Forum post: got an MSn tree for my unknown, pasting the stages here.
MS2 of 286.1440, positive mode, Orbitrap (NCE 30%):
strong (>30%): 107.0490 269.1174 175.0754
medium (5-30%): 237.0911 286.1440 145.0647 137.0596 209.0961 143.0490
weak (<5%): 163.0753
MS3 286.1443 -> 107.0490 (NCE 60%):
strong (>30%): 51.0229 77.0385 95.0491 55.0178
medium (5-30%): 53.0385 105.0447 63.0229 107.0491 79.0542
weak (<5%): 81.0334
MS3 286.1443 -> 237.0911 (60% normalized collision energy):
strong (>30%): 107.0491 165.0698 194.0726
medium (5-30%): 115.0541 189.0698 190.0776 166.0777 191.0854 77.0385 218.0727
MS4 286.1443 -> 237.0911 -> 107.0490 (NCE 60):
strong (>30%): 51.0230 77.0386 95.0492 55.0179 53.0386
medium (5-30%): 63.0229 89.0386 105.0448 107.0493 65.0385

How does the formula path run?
C17H20NO3+ -(C10H13NO2)-> C7H7O+
C17H20NO3+ -(CH7NO)-> C16H13O2+ -(C9H6O)-> C7H7O+
1. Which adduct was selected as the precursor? [M+H]+
2. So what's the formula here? C17H19NO3
3. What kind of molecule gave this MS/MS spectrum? Organoheterocyclic compounds / Isoquinolines and derivatives
4. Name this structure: Coclaurine
5. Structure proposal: COc1cc2c(cc1O)C(Cc1ccc(O)cc1)NCC2
6. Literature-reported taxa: Annona muricata, Stephania excentrica, Ziziphus jujuba, Stephania cephalantha, among others
